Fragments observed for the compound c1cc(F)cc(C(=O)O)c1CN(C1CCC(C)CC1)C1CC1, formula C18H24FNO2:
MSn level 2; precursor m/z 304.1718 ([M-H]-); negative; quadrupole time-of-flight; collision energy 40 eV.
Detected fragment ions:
ProductMz, norm. int., Ion
95.0301, 100, C6H4F-
109.0455, 36, C7H6F-
134.0406, 11, C8H5FN-
142.0635, 7, 
162.0720, 27, C10H9FN-
198.1301, 10, 
218.1333, 8, C14H17FN-
258.1679, 5, C17H21FN-
Ion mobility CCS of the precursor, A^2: 175.8
